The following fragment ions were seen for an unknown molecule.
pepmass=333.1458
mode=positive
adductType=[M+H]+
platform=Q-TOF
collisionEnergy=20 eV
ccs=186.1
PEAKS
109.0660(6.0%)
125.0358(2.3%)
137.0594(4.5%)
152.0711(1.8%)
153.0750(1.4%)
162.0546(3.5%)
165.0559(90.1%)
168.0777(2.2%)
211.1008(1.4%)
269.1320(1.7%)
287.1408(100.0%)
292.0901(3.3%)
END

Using [M+H]+, the arithmetic 333.1458 - 1.0073 gives 332.1385 Da for M.
Accurate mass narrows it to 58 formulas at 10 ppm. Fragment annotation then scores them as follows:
C10H18ClFN10 -1.0 ppm, 97%
C10H20N8O3S +1.9 ppm, 97%
C15H17FN6O2 -3.5 ppm, 98%
C17H20N2O5 +3.9 ppm, 96%
C10H20F4N6S -6.3 ppm, 97%
Equal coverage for C17H20N2O5 and C15H17FN6O2 in the MS/MS; the formula we report is C17H20N2O5 (+3.9 ppm, RDBE 9).
Reading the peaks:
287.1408 C16H19N2O3+, loss of formic acid (or H2O + CO) (CH2O2)
165.0559 C9H9O3+, loss of C8H12N2O2
137.0594 C8H9O2+, loss of C9H12N2O3
109.0660 C7H9O+, loss of C10H12N2O4
Which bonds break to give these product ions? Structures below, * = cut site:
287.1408 *C(NC(=O)c1cc(C(C)(C)C)on1)c1cccc(OC)c1
165.0559 *C(C(=O)O)c1cccc(OC)c1
137.0594 *c1cccc(C(*)C(=O)O)c1
109.0660 *c1cccc(OC)c1
Record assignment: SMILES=COc1cccc(C(NC(=O)c2cc(C(C)(C)C)on2)C(=O)O)c1; formula=C17H20N2O5
Note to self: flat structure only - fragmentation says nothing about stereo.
